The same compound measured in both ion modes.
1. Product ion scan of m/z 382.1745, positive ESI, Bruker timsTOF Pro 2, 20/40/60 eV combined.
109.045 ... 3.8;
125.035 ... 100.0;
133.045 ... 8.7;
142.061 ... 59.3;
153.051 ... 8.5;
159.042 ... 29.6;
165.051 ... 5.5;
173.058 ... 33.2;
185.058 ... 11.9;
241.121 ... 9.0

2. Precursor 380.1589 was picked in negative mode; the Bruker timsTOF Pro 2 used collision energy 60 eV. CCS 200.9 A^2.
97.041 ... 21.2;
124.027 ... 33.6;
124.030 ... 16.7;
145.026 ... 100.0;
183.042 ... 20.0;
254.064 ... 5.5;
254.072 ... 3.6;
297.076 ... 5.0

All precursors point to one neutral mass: 381.1672 from 382.1745 as [M+H]+; 381.1662 from 380.1589 as [M-H]-.
Formula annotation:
C19H22F3N3O2
Interpreted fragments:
from the [M-H]- precursor, 183.042 C10H6F3-; 145.026 C7H4F3-; 124.027 C5H4N2O2-
Annotation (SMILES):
Cn1nc(C(=O)NC(c2cccc(C(F)(F)F)c2)C2CCCCC2)cc1O
